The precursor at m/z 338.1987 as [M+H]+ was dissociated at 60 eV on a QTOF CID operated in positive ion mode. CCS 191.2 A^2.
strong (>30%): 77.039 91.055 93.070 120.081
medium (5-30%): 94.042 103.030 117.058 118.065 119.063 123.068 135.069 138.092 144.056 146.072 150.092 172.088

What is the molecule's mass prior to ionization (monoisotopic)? 337.1903. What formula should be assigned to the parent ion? C19H24N5O+. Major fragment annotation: 146.072 C8H8N3+; 120.081 C8H10N+; 91.055 C7H7+. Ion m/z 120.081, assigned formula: C8H10N+. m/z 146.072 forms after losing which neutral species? C11H16N2O. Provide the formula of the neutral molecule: C19H23N5O. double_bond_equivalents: 11. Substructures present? methoxy; tertiary amine; aniline nitrogen; nitrile; pyridine; piperazine. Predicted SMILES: COc1c(C)cnc(CN2CCN(c3ccc(C#N)cn3)CC2)c1C.
